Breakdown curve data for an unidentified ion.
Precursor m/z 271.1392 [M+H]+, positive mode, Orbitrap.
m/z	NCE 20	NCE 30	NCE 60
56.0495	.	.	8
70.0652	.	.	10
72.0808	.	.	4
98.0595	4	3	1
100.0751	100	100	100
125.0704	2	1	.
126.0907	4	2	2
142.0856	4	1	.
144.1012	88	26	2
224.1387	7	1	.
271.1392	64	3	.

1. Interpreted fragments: 144.1012 C7H14NO2+, 100.0751 C5H10NO+, 70.0652 C4H8N+
2. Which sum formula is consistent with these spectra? C11H18N4O4
3. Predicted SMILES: Cc1ncc([N+](=O)[O-])n1CC(O)CN1CCOCC1
4. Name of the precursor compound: Morinidazole (R enantiomer)
